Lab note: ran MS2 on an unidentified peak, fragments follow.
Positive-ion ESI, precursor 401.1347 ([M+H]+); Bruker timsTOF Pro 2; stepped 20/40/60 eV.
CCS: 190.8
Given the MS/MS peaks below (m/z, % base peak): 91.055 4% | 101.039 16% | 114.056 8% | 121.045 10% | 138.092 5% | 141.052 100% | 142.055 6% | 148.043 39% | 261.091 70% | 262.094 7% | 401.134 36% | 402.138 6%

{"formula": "C18H22F2N2O4S", "smiles": "CC(c1ccc(F)c(F)c1)N(C)C(=O)C1CC(=O)N(C2CCS(=O)(=O)C2)C1"}
